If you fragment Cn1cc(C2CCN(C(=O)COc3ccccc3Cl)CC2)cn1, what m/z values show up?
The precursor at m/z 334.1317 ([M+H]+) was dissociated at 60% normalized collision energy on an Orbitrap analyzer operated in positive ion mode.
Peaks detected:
major, > 30 %	57.057 [C3H7N+],109.076 [C6H9N2+],121.076 [C7H9N2+],150.103 [C8H12N3+]
moderate, 5–30 %	56.050 [C3H6N+],95.061 [C5H7N2+],123.092 [C7H11N2+],135.092 [C8H11N2+]
